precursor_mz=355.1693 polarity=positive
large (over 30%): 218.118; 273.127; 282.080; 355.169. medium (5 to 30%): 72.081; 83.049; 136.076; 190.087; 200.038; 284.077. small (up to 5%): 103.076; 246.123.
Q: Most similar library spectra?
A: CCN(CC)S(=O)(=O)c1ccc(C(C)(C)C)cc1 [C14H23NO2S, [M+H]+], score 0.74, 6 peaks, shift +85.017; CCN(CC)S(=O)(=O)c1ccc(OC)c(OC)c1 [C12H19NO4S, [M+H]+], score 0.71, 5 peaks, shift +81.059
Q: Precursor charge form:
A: [M+H]+
Q: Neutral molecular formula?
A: C17H26N2O4S
Q: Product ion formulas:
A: 282.080 C13H16NO4S+; 273.127 C12H21N2O3S+; 218.118 C13H16NO2+; 200.038 C8H10NO3S+; 190.087 C11H12NO2+; 136.076 C8H10NO+; 83.049 C5H7O+; 72.081 C4H10N+
Q: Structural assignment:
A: CCOc1ccc(S(=O)(=O)N(CC)CC)cc1NC(=O)C1CCC1
Q: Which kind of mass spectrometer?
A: Bruker timsTOF Pro 2
Q: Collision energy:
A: 20 eV
Q: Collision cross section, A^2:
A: 185.3
